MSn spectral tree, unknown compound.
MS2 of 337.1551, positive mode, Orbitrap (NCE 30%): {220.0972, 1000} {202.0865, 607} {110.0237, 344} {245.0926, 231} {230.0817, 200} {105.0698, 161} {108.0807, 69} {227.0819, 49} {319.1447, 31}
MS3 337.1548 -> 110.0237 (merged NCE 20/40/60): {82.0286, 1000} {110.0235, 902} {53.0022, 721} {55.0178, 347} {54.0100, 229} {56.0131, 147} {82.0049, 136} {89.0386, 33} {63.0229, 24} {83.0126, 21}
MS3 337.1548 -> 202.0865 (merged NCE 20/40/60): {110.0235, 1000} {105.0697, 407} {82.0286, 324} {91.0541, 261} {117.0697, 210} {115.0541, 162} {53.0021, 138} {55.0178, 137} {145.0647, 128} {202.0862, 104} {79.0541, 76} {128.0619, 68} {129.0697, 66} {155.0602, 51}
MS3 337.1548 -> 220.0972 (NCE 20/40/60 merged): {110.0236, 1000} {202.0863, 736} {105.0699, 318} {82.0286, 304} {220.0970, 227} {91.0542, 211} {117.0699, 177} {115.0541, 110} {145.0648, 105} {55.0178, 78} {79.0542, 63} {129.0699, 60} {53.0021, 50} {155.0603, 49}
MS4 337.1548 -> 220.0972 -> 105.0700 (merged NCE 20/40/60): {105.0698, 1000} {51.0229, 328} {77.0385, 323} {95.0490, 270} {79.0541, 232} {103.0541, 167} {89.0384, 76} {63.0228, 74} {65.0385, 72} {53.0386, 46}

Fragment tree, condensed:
C20H21N2O3+ -(C15H17NO)-> C5H4NO2+
C20H21N2O3+ -(C8H9NO)-> C12H12NO2+
{"adduct": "[M+H]+", "formula": "C20H20N2O3", "smiles": "Cc1cccc(NC(=O)CN2C(=O)C3C4C=CC(C5CC45)C3C2=O)c1"}
